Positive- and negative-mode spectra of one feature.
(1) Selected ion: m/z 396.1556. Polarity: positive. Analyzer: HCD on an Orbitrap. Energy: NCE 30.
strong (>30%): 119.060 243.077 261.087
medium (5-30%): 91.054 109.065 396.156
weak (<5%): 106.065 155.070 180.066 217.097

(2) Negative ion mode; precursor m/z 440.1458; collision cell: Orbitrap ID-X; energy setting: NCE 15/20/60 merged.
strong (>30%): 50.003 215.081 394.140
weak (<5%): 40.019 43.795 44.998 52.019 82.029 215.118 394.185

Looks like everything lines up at 395.1483 from 396.1556 as [M+H]+; 395.1476 from 440.1458 as [M+HCOO]- neutral.
{"formula": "C21H21N3O5", "fragments": "from the [M+HCOO]- precursor, 394.140 C21H20N3O5-", "smiles": "Cc1ccc(-n2nc(C(=O)Nc3cc(OC)cc(OC)c3)c(OC)cc2=O)cc1"}
